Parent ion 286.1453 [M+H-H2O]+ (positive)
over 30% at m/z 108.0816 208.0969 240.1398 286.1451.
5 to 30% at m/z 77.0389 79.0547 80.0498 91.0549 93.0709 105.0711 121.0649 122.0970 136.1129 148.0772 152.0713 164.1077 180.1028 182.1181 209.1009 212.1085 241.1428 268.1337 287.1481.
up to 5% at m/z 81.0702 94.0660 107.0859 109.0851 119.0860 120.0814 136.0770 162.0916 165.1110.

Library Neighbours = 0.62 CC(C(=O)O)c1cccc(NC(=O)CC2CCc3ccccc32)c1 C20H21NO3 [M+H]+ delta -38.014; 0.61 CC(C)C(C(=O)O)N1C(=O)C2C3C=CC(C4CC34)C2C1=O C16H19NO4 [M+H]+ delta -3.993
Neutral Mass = 303.1482
Formula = C14H22FNO5
Neutral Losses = H2O (water) to 268.1337, CH2O2 (formic acid (or H2O + CO)) to 240.1398
Groups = carboxylic acid, alcohol, carbamate, piperidine
Smiles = O=C(OCCCF)N1CCCC(O)(C2(C(=O)O)CCC2)C1
Name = 1-{1-[(3-fluoropropoxy)carbonyl]-3-hydroxypiperidin-3-yl}cyclobutane-1-carboxylic acid
Instrument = Bruker timsTOF Pro 2
Collision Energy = stepped 20/40/60 eV
Ccs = 160.9
